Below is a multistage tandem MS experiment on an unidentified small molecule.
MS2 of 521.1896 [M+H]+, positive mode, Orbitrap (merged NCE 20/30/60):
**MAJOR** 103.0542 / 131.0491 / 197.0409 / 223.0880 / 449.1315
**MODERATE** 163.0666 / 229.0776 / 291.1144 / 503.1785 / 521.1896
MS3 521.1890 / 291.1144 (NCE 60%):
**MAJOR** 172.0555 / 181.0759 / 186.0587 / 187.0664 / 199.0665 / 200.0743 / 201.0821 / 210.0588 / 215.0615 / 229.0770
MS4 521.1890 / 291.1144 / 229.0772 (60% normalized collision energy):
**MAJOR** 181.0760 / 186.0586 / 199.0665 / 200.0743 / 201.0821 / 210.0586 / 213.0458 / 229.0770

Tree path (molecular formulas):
C26H28F3N2O6+, minus C11H12F2O3 gives C15H16FN2O3+, minus C2H6O2 gives C13H10FN2O+
1. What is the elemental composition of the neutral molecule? C26H27F3N2O6
2. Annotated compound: Tezacaftor
3. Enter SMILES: CC(C)(CO)c1cc2cc(NC(=O)C3(c4ccc5c(c4)OC(F)(F)O5)CC3)c(F)cc2n1CC(O)CO
